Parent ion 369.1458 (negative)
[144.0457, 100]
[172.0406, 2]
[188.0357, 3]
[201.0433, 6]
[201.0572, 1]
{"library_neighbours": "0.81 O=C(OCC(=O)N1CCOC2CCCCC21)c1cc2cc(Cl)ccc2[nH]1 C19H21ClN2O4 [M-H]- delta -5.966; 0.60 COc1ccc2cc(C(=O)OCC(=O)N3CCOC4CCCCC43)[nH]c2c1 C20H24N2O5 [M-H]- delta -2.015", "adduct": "[M-H]-", "neutral_mass": "370.1529", "formula": "C20H22N2O5", "smiles": "[nH]1c(C(=O)OCC(=O)N2CCOC3CCCCC32)cc2ccccc2c1=O", "instrument": "Bruker timsTOF Pro 2", "collision_energy": "40 eV", "ccs": "187.3"}
